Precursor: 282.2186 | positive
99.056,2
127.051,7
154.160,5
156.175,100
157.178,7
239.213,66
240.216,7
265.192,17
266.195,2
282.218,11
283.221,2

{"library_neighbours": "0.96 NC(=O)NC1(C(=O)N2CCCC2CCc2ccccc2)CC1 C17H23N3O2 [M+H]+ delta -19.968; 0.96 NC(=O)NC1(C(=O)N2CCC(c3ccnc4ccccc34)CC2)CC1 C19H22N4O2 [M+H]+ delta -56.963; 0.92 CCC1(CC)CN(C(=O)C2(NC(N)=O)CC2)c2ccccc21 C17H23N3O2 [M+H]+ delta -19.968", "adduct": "[M+H]+", "candidate_formulas": "C12H28FN3O3 (-0.5 ppm), C15H27N3O2 (+3.5 ppm), C10H25F2N7 (-9.3 ppm); 6 CHNOPSFCl formulas within 10 ppm", "formula": "C15H27N3O2", "precursor_ion": "C15H28N3O2+", "rdbe": "4", "groups": "amide, urea", "smiles": "O=C(N1CCCC(CC)(CC)CC1)C1(NC(N)=O)CC1", "instrument": "Bruker timsTOF Pro 2", "collision_energy": "20 eV", "ccs": "168.5"}
